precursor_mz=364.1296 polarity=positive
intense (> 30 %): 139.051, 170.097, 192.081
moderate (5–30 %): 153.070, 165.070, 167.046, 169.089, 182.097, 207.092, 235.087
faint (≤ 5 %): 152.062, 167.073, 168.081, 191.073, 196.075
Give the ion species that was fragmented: [M+H]+
Formula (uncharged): C20H17N3O4
Elemental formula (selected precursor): C20H18N3O4+
Q: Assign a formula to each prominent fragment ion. 235.087 C15H11N2O+, 207.092 C14H11N2+, 192.081 C14H10N+, 182.097 C13H12N+, 170.097 C12H12N+, 169.089 C12H11N+, 167.046 C7H7N2O3+, 139.051 C6H7N2O2+
If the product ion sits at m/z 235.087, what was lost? C5H7NO3
Name: N-{[1,1'-biphenyl]-2-yl}-2-(3-cyclopropyl-2,4,5-trioxoimidazolidin-1-yl)acetamide
Translate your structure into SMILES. O=C(CN1C(=O)C(=O)N(C2CC2)C1=O)Nc1ccccc1-c1ccccc1
Instrument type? Bruker timsTOF Pro 2
Which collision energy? 40 eV
Collision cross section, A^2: 182.3
